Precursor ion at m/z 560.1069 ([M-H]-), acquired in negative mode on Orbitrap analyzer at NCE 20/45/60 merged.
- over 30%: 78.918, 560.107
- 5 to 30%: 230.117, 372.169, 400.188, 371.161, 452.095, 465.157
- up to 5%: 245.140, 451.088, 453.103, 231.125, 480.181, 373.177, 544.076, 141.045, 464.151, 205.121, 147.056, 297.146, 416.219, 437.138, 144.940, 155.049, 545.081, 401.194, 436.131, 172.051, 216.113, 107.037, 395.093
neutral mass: 561.1158
formula: C23H28BrN7O3S
diagnostic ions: 78.918 = bromide
groups: methoxy, tertiary amine, aniline nitrogen, sulfonamide, benzene ring, piperazine, pyrimidine
smiles: CNS(=O)(=O)c1ccccc1Nc1nc(Nc2ccc(N3CCN(C)CC3)cc2OC)ncc1Br
name: ALK inhibitor 1
